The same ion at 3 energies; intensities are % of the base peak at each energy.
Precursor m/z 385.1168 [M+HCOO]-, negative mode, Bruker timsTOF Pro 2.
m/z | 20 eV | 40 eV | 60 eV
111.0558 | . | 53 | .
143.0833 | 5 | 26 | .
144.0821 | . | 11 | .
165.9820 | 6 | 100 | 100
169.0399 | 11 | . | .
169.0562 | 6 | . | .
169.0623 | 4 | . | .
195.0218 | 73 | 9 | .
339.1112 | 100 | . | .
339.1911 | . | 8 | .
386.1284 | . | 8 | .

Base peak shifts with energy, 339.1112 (C16H20ClN2O4-) first, then 165.9820 (C8H3ClO2-) at the top of the ramp.
Fragments: 339.1112 C16H20ClN2O4-, 195.0218 C10H8ClO2-, 165.9820 C8H3ClO2-, 144.0821 C10H10N-, 143.0833 C6H11N2O2-, 111.0558 C5H7N2O-
Formula: C16H21ClN2O4
Smiles: CCOc1c(Cl)cccc1CC(=O)N1CC(OC)CC1C(N)=O
